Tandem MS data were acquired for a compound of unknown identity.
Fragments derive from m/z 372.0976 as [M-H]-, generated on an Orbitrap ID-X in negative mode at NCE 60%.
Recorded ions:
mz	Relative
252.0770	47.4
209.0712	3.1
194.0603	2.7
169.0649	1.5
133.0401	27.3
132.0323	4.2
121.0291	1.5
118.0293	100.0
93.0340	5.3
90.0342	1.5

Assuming [M-H]-, subtracting the adduct gives 372.0976 + 1.0073 = 373.1049 Da for the neutral.
Considering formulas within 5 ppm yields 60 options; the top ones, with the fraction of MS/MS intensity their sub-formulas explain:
C14H12FN9O3 +0.4 ppm, 100%
C15H16N7O3P -0.9 ppm, 100%
C21H15N3O4 -3.7 ppm, 100%
Candidate C21H15N3O4 preferred (-3.7 ppm, RDBE 16); candidates such as C14H12FN9O3 achieve the same coverage only with more heteroatom kinds.
Fragment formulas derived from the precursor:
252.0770 C14H10N3O2-, loss of C7H4O2
93.0340 C6H5O-, loss of C15H9N3O3
Fragment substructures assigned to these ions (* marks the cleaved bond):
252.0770 *n1nc(-c2ccccc2O)nc1-c1ccccc1O
The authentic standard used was Deferasirox, C21H15N3O4, SMILES O=C(O)c1ccc(-n2nc(-c3ccccc3O)nc2-c2ccccc2O)cc1.
